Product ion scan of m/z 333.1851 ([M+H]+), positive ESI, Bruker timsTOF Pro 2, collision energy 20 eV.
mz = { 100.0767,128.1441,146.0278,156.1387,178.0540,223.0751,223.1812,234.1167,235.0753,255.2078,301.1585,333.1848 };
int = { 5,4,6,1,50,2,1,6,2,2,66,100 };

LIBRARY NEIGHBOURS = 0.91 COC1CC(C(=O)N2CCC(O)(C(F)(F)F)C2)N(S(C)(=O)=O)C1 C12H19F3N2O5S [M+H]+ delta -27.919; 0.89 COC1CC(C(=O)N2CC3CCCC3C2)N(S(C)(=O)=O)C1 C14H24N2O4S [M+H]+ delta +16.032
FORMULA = C15H28N2O4S
FRAGMENTS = 301.1585 C14H25N2O3S+, 178.0540 C6H12NO3S+, 146.0278 C5H8NO2S+
RDBE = 3
SMILES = CCCC1CCCCN1C(=O)C1CC(OC)CN1S(C)(=O)=O
